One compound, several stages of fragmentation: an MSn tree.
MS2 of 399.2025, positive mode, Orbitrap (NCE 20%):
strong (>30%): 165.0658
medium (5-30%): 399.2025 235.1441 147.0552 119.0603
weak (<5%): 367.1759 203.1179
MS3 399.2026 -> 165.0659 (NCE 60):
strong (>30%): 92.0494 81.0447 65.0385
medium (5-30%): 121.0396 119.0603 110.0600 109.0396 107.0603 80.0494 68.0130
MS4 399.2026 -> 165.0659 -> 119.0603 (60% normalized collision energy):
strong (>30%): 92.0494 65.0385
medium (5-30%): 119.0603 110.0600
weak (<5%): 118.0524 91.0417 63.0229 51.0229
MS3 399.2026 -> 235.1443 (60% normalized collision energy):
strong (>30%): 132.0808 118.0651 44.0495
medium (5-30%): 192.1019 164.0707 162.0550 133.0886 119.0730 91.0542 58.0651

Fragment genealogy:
C21H27N4O4+ -(C13H18N2O2)-> C8H9N2O2+ -(CH2O2)-> C7H7N2+
C21H27N4O4+ -(C8H8N2O2)-> C13H19N2O2+
Question: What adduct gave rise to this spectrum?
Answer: [M+H]+
Question: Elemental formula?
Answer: C21H26N4O4
Question: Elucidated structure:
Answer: COC(=O)c1ccc(N2CCN(C(=O)c3cn[nH]c3C3CCCO3)C(C)C2)cc1
